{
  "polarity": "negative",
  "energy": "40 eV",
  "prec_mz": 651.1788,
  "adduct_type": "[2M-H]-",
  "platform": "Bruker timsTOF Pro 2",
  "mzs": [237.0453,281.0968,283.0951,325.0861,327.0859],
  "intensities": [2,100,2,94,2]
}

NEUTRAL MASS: 326.0936
FORMULA: C14H18N2O5S
FRAGMENTS: 325.0861 C14H17N2O5S-, 281.0968 C13H17N2O3S-
GROUPS: carboxylic acid, amide, sulfonamide, benzene ring
SMILES: CCNS(=O)(=O)c1ccc(CNC(=O)C2(C(=O)O)CC2)cc1
